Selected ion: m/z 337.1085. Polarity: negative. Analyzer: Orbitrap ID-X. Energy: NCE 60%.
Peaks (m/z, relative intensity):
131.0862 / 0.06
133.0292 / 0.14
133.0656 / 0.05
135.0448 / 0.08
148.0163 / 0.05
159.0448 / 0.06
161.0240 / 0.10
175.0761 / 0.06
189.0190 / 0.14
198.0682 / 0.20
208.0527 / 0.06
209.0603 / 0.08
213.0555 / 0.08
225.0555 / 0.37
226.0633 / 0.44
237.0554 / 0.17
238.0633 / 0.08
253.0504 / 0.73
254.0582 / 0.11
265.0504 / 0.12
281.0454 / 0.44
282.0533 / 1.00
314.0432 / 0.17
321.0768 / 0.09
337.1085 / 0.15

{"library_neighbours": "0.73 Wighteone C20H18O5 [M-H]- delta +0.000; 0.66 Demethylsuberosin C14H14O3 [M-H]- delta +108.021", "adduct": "[M-H]-", "formula": "C20H18O5", "precursor_ion": "C20H17O5-", "neutral_losses": "C4H8 (butene) to 281.0454", "np_class": "Shikimates and Phenylpropanoids / Isoflavonoids / Isoflavones", "name": "Lupiwighteone", "smiles": "CC(C)=CCc1c(O)cc(O)c2c(=O)c(-c3ccc(O)cc3)coc12"}
